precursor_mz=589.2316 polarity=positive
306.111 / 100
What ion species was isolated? [2M+Na]+
Monoisotopic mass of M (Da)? 283.1208
Q: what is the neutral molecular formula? C17H17NO3
MS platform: Bruker timsTOF Pro 2
Energy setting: 40 eV
Collision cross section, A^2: 231.8
